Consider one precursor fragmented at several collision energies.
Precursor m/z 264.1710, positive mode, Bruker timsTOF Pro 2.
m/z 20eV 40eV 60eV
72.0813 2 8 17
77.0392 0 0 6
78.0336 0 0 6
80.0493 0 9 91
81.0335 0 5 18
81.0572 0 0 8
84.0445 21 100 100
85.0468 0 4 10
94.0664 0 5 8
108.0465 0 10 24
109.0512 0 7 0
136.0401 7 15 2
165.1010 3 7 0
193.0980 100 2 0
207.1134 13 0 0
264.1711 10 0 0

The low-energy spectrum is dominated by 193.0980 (C10H13N2O2+), the high-energy spectrum by 84.0445 (C4H6NO+).
Which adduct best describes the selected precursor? [M+H]+. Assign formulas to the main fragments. 207.1134 C11H15N2O2+; 193.0980 C10H13N2O2+; 136.0401 C7H6NO2+; 108.0465 C6H6NO+; 84.0445 C4H6NO+; 81.0335 C5H5O+; 80.0493 C5H6N+; 72.0813 C4H10N+. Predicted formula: C14H21N3O2. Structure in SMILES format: O=C(NCC(c1ccco1)N1CCCC1)N1CCC1.
